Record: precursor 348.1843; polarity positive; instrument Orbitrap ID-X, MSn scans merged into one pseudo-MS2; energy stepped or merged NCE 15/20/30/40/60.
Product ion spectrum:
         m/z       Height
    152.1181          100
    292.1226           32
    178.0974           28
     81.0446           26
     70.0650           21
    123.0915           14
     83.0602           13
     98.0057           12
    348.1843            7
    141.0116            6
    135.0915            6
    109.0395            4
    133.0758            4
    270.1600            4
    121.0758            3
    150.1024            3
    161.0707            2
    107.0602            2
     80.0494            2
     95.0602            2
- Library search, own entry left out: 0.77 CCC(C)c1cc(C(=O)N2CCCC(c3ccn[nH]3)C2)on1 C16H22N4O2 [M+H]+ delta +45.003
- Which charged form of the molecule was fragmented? [M+H]+
- Monoisotopic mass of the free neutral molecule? 347.1780
- Best-fit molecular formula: C17H25N5OS
- What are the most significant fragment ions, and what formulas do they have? 292.1226 C13H18N5OS+, 178.0974 C9H12N3O+, 152.1181 C8H14N3+, 81.0446 C4H5N2+, 70.0650 C4H8N+
- Which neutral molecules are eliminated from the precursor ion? C4H8 (butene) to 292.1226
- Functional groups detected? urea, piperidine, imidazole, thiazole
- Structure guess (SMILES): CC(C)(C)n1cncc1C1CCCN(C(=O)NCc2nccs2)C1
